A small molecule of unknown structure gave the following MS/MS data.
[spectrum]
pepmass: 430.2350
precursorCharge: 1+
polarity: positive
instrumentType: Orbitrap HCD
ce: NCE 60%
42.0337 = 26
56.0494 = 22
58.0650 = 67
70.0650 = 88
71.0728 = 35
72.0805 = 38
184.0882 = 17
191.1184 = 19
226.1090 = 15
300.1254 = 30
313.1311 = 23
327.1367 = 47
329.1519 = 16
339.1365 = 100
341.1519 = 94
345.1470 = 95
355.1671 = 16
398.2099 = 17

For [M+H]+ the neutral molecule weighs 430.2350 - 1.0073 = 429.2277.
Q: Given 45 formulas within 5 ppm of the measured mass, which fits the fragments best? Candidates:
C24H27N7O 0.0 ppm, 100%
C21H36FN3OS2 -1.5 ppm, 97%
C14H36N7O4PS -2.3 ppm, 93%
C22H32N5O2P -3.8 ppm, 97%
Candidate C24H27N7O preferred (0.0 ppm, RDBE 15); candidates such as C22H32N5O2P achieve the same coverage only with more heteroatom kinds.
Key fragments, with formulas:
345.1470 C19H17N6O+, loss of C5H11N
341.1519 C20H17N6+, loss of C4H11NO
339.1365 C20H15N6+, loss of C4H13NO
70.0650 C4H8N+, loss of C20H20N6O
58.0650 C3H8N+, loss of C21H20N6O
Q: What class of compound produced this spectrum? Diazinanes / Piperazines
Our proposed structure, COc1cc(N2CCN(C)CC2)ccc1Nc1nccc(-c2cn(C)c3cnccc23)n1, matches the formula C24H27N7O.
